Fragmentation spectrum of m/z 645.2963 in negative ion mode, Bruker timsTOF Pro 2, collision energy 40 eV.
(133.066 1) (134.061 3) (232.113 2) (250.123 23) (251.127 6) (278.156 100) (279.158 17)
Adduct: [2M-H]-
Formula: C20H21NO3
Fragments: 278.156 C19H20NO-, 250.123 C17H16NO-
Rdbe: 11
Smiles: Cc1ccccc1C1(NC(=O)c2cccc(CC(=O)O)c2)CCC1
